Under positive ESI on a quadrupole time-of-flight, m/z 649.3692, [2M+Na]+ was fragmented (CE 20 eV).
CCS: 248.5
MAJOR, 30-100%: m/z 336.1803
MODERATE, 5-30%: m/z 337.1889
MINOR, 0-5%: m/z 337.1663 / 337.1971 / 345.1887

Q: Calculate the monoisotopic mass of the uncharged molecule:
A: 313.1903
Q: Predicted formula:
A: C17H23N5O
